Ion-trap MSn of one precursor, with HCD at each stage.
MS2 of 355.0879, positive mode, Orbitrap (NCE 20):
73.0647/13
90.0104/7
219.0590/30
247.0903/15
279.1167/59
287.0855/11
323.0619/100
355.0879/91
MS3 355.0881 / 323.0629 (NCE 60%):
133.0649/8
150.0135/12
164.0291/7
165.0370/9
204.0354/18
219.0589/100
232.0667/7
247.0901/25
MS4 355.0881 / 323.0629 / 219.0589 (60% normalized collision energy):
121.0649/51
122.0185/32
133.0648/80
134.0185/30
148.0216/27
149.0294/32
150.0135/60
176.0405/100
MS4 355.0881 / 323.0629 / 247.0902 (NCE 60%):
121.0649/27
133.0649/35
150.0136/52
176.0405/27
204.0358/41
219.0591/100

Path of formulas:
C16H20ClN2O3S+, minus CH4O gives C15H16ClN2O2S+, minus C4H5ClO gives C11H11N2OS+
C16H20ClN2O3S+, minus CH4O gives C15H16ClN2O2S+, minus C2HClO gives C13H15N2OS+
1. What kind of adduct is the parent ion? [M+H]+
2. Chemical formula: C16H19ClN2O3S
3. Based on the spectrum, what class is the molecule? Anisoles
4. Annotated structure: COCCCN(C(=O)CCl)c1nc(-c2ccc(OC)cc2)cs1
